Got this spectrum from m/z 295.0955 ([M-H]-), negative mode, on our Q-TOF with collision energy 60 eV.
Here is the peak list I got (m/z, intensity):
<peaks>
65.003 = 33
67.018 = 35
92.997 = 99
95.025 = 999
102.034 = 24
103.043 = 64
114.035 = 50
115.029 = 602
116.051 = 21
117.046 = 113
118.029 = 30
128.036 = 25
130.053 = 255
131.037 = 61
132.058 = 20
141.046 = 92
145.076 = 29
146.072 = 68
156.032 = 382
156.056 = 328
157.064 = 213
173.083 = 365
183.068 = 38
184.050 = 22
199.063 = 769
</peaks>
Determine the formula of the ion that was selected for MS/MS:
C14H11N6O2-
State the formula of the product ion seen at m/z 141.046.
C9H5N2-
The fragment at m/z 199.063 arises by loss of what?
C4H4N2O
Chemical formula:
C14H12N6O2
Identify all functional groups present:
amide; benzene ring
Predicted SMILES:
Cc1nc(-c2cccc(NC(=O)c3ccc(=O)[nH]n3)c2)n[nH]1
